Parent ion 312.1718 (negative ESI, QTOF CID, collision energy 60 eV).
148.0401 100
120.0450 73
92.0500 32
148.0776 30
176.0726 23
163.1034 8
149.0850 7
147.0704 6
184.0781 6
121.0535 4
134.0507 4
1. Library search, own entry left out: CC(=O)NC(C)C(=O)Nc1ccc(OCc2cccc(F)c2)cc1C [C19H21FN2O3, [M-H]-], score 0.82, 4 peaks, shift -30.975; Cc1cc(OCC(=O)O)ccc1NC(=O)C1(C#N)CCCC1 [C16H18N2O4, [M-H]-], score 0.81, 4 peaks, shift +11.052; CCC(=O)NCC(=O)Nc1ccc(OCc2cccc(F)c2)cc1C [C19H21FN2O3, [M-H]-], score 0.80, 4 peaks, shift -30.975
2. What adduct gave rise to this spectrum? [M-H]-
3. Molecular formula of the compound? C18H23N3O2
4. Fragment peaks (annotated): 148.0401 C8H6NO2-; 120.0450 C7H6NO-; 92.0500 C6H6N-
5. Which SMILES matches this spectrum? Cc1cc(O)c(C(C)C)cc1NC(=O)C1CCn2ccnc2C1
